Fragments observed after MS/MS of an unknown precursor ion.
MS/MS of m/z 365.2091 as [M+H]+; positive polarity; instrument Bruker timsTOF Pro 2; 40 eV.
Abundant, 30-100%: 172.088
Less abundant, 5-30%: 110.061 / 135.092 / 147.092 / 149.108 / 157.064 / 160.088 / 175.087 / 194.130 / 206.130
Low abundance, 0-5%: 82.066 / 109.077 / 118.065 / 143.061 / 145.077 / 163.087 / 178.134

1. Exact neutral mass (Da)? 364.2012
2. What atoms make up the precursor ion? C20H25N6O+
3. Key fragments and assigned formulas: 206.130 C11H16N3O+; 194.130 C10H16N3O+; 172.088 C10H10N3+
4. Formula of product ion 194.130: C10H16N3O+
5. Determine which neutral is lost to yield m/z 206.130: C9H9N3
6. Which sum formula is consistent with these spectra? C20H24N6O
7. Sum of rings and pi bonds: 12
8. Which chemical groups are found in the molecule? lactam, benzene ring, pyrazole, pyrimidine
9. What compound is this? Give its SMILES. Cc1cccc2c(NCC3CC(=O)N(C)C3c3cnn(C)c3C)ncnc12
